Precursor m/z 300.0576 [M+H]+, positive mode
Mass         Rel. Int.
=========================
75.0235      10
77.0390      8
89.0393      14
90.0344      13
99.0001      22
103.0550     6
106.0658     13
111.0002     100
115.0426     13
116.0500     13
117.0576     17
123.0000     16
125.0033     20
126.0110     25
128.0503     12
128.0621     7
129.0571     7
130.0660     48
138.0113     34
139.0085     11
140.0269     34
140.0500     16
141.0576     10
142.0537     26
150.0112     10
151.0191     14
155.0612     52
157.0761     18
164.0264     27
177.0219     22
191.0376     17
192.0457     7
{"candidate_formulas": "C9H9N5O7 (+0.4 ppm), C6H13ClF3N3O5 (+2.5 ppm), C12H14ClN3O2S (+2.7 ppm), C13H12F2NO3P (-6.6 ppm), C5H14ClF3N5O2P (-7.5 ppm); 54 CHNOPSFCl formulas within 10 ppm", "formula": "C12H14ClN3O2S", "fragments": "191.0376 C10H8ClN2+; 177.0219 C9H6ClN2+; 157.0761 C10H9N2+; 155.0612 C10H7N2+; 141.0576 C10H7N+; 140.0500 C10H6N+; 111.0002 C6H4Cl+; 75.0235 C6H3+", "diagnostic_ions": "77.0390 = phenyl", "smiles": "c1(S(=O)(=O)N(C)C)cnn(-c2ccccc2Cl)c1C", "name": "1-(2-chlorophenyl)-N,N,5-trimethyl-1H-pyrazole-4-sulfonamide", "instrument": "Bruker timsTOF Pro 2", "collision_energy": "60 eV", "ccs": "163.5"}
